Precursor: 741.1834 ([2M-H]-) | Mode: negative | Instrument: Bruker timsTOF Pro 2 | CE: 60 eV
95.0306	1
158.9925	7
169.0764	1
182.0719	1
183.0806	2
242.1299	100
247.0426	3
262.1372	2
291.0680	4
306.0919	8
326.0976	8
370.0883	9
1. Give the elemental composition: C15H18FN3O5S
2. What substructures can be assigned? carboxylic acid; methoxy; sulfonamide; benzene ring; pyrazole; aryl fluoride
3. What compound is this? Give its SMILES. COCCn1nc(C)c(NS(=O)(=O)c2ccc(C(=O)O)cc2F)c1C
